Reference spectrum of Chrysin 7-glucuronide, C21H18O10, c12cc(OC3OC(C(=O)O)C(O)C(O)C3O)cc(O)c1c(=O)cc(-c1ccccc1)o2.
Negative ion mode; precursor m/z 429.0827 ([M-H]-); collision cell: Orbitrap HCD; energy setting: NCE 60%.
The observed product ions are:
#1 '57.034' '40'
#2 '59.013' '154'
#3 '63.024' '68'
#4 '71.013' '102'
#5 '75.008' '38'
#6 '85.029' '138'
#7 '87.008' '40'
#8 '99.008' '59'
#9 '107.013' '49'
#10 '143.050' '61'
#11 '209.060' '78'
#12 '253.050' '1000'
